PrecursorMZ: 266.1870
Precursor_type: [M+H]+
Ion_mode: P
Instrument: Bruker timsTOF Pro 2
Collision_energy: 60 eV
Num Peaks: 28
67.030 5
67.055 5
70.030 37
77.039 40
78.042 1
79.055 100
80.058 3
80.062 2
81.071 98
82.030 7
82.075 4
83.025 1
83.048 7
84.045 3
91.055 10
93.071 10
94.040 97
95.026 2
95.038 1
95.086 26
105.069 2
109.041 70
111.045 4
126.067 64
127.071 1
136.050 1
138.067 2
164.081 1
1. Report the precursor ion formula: C14H24N3O2+
2. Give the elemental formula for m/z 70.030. C3H4NO+
3. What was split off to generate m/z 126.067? C9H16O
4. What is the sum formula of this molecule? C14H23N3O2
5. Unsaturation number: 5
6. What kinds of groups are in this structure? alcohol; methoxy; aniline nitrogen; pyrimidine
7. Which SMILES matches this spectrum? COc1ccnc(NC(CCO)C2CCCCC2)n1
